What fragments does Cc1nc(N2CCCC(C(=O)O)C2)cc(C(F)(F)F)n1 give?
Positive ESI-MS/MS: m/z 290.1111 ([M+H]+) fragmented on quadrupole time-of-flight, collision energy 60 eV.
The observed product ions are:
84.081 (26)
90.999 (18)
96.006 (29)
122.022 (17)
138.017 (100)
149.033 (23)
162.041 (17)
190.059 (26)
CCS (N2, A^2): 159.1
